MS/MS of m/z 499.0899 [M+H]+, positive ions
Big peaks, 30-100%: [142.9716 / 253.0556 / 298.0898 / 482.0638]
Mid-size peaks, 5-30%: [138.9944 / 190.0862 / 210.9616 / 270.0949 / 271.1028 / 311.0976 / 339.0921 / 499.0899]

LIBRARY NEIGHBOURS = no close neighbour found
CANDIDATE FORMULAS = C15H15FN10O7S (-0.7 ppm), C19H20Cl2N6O6 (+1.0 ppm), C25H23ClN2O3S2 (-2.5 ppm), C14H19F5N4O8S (-3.5 ppm), C22H24ClFN2O4S2 (-4.8 ppm); 284 CHNOPSFCl formulas within 5 ppm
FORMULA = C25H23ClN2O3S2
FRAGMENTS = 482.0638 C25H21ClNO3S2+, 298.0898 C17H16NO2S+, 142.9716 C6H4ClS+
CLASS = Organoheterocyclic compounds > Oxazinanes > Morpholines
SMILES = O=C1NC(c2ccc(N3CCOCC3)cc2)(c2ccsc2)CC(O)=C1Sc1ccccc1Cl
NAME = GNE-140
INSTRUMENT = Orbitrap ID-X
COLLISION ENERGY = NCE 20/30/60 merged
